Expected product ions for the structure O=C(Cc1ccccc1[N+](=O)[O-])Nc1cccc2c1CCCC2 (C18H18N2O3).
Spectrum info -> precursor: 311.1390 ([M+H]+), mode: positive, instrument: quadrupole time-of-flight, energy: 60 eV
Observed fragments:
78.0468 100 C6H6+
106.0660 57 C7H8N+
119.0739 42 C8H9N+
91.0550 21 C7H7+
146.0976 19 C10H12N+
77.0390 18 C6H5+
118.0663 15 C8H8N+
130.0672 14 C9H8N+
CCS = 172.2
